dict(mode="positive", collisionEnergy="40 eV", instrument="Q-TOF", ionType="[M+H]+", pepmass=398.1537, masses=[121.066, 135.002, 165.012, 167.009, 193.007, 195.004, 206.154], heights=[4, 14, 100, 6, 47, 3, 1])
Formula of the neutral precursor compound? C21H23N3O3S. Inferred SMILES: COc1ccc(C2CCCCCN2C(=O)Cn2cnc3sccc3c2=O)cc1. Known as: 3-{2-[2-(4-methoxyphenyl)azepan-1-yl]-2-oxoethyl}-3H,4H-thieno[2,3-d]pyrimidin-4-one.
